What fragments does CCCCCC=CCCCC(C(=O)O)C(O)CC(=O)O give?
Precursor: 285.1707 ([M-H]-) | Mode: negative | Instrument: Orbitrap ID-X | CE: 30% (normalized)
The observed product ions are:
223.170 = 100%
197.154 = 20%
87.009 = 17%
181.160 = 17%
43.019 = 13%
41.003 = 6%
59.014 = 2%
